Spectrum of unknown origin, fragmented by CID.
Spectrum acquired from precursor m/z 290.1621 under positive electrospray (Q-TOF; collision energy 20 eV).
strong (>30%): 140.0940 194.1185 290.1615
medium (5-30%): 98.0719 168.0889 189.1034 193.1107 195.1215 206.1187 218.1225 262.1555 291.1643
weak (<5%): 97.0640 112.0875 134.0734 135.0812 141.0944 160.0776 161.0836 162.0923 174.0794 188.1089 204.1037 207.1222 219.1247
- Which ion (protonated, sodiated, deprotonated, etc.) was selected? [M+H]+
- From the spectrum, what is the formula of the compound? C14H19N5O2
- Name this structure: 2-(3-methoxyphenyl)-4-[(2-methyl-2H-1,2,3,4-tetrazol-5-yl)methyl]morpholine
- Report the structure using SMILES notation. COc1cccc(C2CN(Cc3nnn(C)n3)CCO2)c1
